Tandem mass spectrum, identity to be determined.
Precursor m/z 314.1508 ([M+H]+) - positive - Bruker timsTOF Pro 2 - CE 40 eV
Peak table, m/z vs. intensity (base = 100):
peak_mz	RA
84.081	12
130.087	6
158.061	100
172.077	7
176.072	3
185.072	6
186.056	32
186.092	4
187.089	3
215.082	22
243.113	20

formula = C17H19N3O3
smiles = COc1ccc2nc(C(=O)N3CCCNC(=O)C3C)ccc2c1
